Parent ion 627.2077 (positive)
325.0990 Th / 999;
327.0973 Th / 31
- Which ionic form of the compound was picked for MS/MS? [2M+Na]+
- Which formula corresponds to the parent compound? C16H18N2O2S
- Instrument: Bruker timsTOF Pro 2
- CE: stepped 20/40/60 eV
- CCS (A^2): 244.7
